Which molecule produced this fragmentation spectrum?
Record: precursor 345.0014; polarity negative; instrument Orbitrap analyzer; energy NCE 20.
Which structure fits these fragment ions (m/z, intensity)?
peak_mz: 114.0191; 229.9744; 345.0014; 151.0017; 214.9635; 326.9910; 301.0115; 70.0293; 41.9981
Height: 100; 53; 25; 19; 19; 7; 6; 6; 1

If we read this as [M-H]-, the neutral should be 345.0014 + 1.0073 = 346.0087 Da.
Formula: C12H11FN2O5S2, -1.9 ppm, RDBE 8 (one of 71 candidates at 5 ppm).
Fragments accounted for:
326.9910 C12H8FN2O4S2-, loss of water (H2O)
301.0115 C11H10FN2O3S2-, loss of carbon dioxide (CO2)
151.0017 C8H4FS-, loss of C4H6N2O5S
114.0191 C4H4NO3-, loss of C8H6FNO2S2
70.0293 C3H4NO-, loss of C9H6FNO4S2
The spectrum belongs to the C12H11FN2O5S2 compound NC(=O)CC(NS(=O)(=O)c1cc2cc(F)ccc2s1)C(=O)O.
